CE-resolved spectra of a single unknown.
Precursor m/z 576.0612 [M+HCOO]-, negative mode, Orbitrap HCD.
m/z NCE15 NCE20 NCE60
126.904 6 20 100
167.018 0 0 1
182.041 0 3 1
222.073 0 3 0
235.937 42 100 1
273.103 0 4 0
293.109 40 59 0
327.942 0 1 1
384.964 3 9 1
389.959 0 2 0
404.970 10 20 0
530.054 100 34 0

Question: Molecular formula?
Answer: C21H21F3IN3O2
Question: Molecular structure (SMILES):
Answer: O=C(c1ccc(F)c(F)c1Nc1ccc(I)cc1F)N1CC(O)(C2CCCCN2)C1
Question: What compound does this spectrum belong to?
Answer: Cobimetinib
